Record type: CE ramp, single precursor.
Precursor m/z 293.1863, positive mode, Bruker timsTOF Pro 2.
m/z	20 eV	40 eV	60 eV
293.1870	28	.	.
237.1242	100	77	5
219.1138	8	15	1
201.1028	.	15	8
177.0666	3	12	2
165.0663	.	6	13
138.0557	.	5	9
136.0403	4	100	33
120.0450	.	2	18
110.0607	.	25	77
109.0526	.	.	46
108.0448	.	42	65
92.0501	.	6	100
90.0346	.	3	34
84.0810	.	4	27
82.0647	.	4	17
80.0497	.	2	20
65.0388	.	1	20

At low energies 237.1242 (C12H17N2O3+) dominates the spectrum; 92.0501 (C6H6N+) does so at high energies.
{"adduct": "[M+H]+", "fragments": "237.1242 C12H17N2O3+; 219.1138 C12H15N2O2+; 201.1028 C12H13N2O+; 177.0666 C9H9N2O2+; 165.0663 C8H9N2O2+; 136.0403 C7H6NO2+; 120.0450 C7H6NO+; 110.0607 C6H8NO+", "formula": "C16H24N2O3", "smiles": "Cc1cc(C(=O)N2CCC(OC(C)(C)C)CC2)cc(O)n1"}
